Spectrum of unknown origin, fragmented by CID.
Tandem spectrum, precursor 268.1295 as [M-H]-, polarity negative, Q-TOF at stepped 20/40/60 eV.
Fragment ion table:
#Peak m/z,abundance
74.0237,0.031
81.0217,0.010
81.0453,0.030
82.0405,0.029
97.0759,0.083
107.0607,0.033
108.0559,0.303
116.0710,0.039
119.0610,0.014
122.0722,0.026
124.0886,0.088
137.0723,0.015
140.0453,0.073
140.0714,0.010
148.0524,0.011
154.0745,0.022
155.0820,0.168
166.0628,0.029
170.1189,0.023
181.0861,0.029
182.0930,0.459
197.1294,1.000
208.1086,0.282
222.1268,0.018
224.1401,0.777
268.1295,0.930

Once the [M-H]- adduct is accounted for, M = 268.1295 + 1.0073 = 269.1368 Da.
How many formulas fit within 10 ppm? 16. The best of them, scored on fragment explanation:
C7H20ClN7O2 +0.3 ppm, 48%
C12H19N3O4 -2.9 ppm, 85%
C10H18F3N3O2 +6.2 ppm, 42%
The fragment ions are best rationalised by C12H19N3O4 (delta -2.9 ppm, RDBE 5).
How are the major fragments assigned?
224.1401 C11H18N3O2-, loss of carbon dioxide (CO2)
208.1086 C10H14N3O2-, loss of C2H4O2
182.0930 C8H12N3O2-, loss of C4H6O2
155.0820 C7H11N2O2-, loss of C5H7NO2
108.0559 C5H6N3-, loss of C7H12O4
Putative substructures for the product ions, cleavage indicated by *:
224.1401 *C(C)(C)n1cc(NC(=O)COC(C)C)cn1
182.0930 *n1cc(NC(=O)COC(C)C)cn1
155.0820 *c1cnn(C(C)(C)C(=O)O)c1
Taken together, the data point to CC(C)OCC(=O)Nc1cnn(C(C)(C)C(=O)O)c1 (C12H19N3O4).
